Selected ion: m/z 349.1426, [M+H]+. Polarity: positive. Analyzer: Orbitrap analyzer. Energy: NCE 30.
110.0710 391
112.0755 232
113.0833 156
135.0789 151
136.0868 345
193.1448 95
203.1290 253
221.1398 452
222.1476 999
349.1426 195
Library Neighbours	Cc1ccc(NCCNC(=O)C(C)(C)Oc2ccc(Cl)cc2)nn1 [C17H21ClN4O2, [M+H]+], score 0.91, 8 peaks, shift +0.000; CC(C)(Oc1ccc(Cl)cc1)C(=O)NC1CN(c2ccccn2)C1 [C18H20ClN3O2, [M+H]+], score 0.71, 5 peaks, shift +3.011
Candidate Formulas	C17H21ClN4O2 (+0.1 ppm), C12H24ClF3N4S (-2.6 ppm), C12H21ClF4N4O (+3.8 ppm), C14H27ClF2O3S (+4.5 ppm), C9H19F3N6O5 (-4.5 ppm); 40 CHNOPSFCl formulas within 5 ppm
Formula	C17H21ClN4O2
Fragments	221.1398 C11H17N4O+; 203.1290 C11H15N4+; 193.1448 C10H17N4+; 136.0868 C7H10N3+; 135.0789 C7H9N3+; 113.0833 C6H11NO+; 112.0755 C6H10NO+; 110.0710 C5H8N3+
Smiles	CCn1ccnc1N1CCN(C(=O)COc2ccc(Cl)cc2)CC1
